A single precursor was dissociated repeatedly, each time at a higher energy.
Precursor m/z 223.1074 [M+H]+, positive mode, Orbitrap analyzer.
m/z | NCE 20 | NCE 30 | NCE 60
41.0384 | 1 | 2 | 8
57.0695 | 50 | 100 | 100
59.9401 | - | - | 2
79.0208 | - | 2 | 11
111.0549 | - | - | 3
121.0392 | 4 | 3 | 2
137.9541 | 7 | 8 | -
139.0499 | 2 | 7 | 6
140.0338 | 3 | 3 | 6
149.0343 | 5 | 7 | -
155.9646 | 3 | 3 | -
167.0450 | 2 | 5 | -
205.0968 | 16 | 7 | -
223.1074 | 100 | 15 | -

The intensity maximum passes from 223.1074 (C11H15N2O3+) at low energy to 57.0695 (C4H9+) at high energy.
{"fragments": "205.0968 C11H13N2O2+, 57.0695 C4H9+", "formula": "C11H14N2O3", "name": "6-(2,2-Dimethyl-propionylamino)-nicotinic acid", "smiles": "CC(C)(C)C(=O)Nc1ccc(C(=O)O)cn1"}
